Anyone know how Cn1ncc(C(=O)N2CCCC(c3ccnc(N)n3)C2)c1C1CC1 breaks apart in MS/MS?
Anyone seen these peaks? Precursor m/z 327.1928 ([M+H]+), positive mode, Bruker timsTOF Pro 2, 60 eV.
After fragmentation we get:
77.039 (I=36) 80.050 (I=259) 92.050 (I=41) 93.045 (I=74) 93.058 (I=139) 94.066 (I=316) 104.050 (I=26) 105.046 (I=346) 106.053 (I=159) 121.077 (I=999) 149.072 (I=101)
